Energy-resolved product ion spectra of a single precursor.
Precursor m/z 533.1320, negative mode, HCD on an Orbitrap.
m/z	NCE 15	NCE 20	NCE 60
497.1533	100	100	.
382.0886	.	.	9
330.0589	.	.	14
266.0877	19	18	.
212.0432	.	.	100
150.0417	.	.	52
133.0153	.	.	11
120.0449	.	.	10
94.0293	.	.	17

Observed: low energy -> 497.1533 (C24H20F3N6O3-) base peak; high energy -> 212.0432 (C9H5F3N3-) base peak.
Which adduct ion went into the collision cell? [M+Cl]-
What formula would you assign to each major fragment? 497.1533 C24H20F3N6O3-; 212.0432 C9H5F3N3-; 94.0293 C5H4NO-
Composition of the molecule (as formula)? C24H21F3N6O3
What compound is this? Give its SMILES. CCOCCn1cc(C(=O)Nc2ccc(-n3nc(-c4cccnc4)cc3C(F)(F)F)cn2)ccc1=O
